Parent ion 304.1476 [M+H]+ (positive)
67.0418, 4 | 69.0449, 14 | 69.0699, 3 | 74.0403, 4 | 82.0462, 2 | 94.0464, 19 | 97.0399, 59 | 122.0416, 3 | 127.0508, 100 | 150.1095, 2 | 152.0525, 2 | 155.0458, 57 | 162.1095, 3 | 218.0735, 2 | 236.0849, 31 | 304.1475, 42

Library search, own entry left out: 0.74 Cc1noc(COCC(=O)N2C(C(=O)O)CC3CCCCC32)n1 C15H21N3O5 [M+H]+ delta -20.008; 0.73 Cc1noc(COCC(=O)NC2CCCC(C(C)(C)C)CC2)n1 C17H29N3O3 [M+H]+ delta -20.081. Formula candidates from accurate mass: C8H23ClFN7S (-1.6 ppm), C13H19F2N3O3 (+2.9 ppm), C11H21F4N3S (+3.6 ppm); 28 CHNOPSFCl formulas within 10 ppm. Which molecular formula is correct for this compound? C13H19F2N3O3. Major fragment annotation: 236.0849 C8H12F2N3O3+, 155.0458 C6H7N2O3+, 97.0399 C4H5N2O+. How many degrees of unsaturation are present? 5. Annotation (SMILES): Cc1noc(COCC(=O)N(CC(F)F)CC2CCC2)n1. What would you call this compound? N-(cyclobutylmethyl)-N-(2,2-difluoroethyl)-2-[(3-methyl-1,2,4-oxadiazol-5-yl)methoxy]acetamide. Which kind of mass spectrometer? Bruker timsTOF Pro 2. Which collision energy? stepped 20/40/60 eV. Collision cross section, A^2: 166.6.
